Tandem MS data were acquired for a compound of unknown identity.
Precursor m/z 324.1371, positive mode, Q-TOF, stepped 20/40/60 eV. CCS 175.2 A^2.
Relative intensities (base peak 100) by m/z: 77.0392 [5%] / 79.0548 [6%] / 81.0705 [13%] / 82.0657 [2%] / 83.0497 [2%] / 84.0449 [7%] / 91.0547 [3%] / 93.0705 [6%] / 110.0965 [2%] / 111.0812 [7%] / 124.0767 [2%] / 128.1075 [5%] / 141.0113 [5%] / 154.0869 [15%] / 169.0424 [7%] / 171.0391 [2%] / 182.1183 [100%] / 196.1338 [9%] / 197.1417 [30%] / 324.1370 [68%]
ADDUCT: [M+H]+
FORMULA: C17H22ClNO3
SMILES: CCC(Oc1ccccc1Cl)C(=O)N1CC2(CCOCC2)C1
